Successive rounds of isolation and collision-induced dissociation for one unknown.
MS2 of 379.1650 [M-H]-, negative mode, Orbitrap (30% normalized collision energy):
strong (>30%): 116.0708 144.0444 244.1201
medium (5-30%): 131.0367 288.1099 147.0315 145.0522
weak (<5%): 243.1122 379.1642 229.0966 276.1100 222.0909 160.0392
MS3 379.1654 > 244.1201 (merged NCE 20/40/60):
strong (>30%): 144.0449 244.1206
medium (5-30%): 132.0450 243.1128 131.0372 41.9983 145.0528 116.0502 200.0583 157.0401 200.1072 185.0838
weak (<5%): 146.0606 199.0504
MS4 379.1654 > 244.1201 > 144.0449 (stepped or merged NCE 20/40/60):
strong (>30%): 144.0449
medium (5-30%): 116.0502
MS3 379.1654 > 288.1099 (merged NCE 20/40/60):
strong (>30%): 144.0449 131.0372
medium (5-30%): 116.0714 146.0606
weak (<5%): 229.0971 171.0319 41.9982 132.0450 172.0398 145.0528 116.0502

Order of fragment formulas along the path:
C22H23N2O4- -(C8H7O2)-> C14H16N2O2- -(C5H10NO)-> C9H6NO-
C22H23N2O4- -(C7H7)-> C15H16N2O4-
Give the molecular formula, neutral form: C22H24N2O4. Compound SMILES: CC(C)C(NC(=O)Cn1ccc2cc(OCc3ccccc3)ccc21)C(=O)O.
